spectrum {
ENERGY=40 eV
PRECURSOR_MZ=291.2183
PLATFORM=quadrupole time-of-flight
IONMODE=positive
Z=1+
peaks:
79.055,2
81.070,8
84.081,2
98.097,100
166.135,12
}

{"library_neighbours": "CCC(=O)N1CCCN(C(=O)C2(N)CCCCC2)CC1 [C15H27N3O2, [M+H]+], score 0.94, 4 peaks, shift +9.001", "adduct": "[M+H]+", "candidate_formulas": "C16H26N4O (+1.2 ppm), C13H27FN4O2 (-2.7 ppm), C14H31N2O2P (-4.4 ppm), C15H31ClN2O (-5.1 ppm), C9H23FN10 (+6.6 ppm); 7 CHNOPSFCl formulas within 10 ppm", "formula": "C16H26N4O", "fragments": "166.135 C9H16N3+; 98.097 C6H12N+; 81.070 C6H9+", "groups": "amide; primary amine; piperidine; pyrazole", "smiles": "Cn1nccc1C1CCN(C(=O)C2(N)CCCCC2)CC1"}
